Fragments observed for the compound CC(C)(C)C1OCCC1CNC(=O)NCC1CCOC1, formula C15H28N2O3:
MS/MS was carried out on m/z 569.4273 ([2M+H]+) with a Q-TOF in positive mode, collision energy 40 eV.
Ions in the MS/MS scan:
30-100%: 285.2165 [C15H29N2O3+]. 5-30%: 158.1530 [C9H20NO+]; 184.1334 [C10H18NO2+]; 102.0908 [C5H12NO+]; 157.0954 [C7H13N2O2+].
Collision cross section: 244.1
